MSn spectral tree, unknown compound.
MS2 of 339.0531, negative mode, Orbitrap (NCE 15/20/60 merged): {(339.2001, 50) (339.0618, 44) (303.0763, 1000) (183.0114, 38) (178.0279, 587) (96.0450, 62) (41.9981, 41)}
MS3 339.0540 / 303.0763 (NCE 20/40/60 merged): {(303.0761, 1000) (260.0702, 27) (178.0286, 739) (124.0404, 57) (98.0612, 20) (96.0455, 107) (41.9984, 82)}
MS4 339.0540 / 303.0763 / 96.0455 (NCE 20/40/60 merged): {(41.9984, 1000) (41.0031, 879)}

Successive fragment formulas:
C13H12ClF4N2O2-, minus ClH gives C13H11F4N2O2-, minus C8H5F4NO gives C5H6NO-
{"adduct": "[M+Cl]-", "formula": "C13H12F4N2O2", "smiles": "O=C1CCCC(C(=O)Nc2ccc(F)c(C(F)(F)F)c2)N1"}
